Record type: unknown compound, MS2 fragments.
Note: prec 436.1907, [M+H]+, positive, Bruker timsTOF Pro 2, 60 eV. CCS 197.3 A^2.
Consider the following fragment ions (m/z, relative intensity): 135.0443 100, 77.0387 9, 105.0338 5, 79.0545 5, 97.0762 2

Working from [M+H]+: M = 436.1907 - 1.0073 = 435.1834 Da.
Accurate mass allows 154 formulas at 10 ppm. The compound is C21H29N3O5S (+1.5 ppm, 9 rings plus double bonds).
How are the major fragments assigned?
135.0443 C8H7O2+, loss of C13H23N3O3S; methylenedioxybenzyl or methoxybenzoyl
105.0338 C7H5O+, loss of C14H25N3O4S
79.0545 C6H7+, loss of C15H23N3O5S
77.0387 C6H5+, loss of C15H25N3O5S; phenyl
Fragment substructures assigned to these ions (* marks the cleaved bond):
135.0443 *Cc1ccc2c(c1)OCO2
Output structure O=C(CN1CCN(Cc2ccc3c(c2)OCO3)CC1)N(C1CC1)C1CCS(=O)(=O)C1, formula C21H29N3O5S.
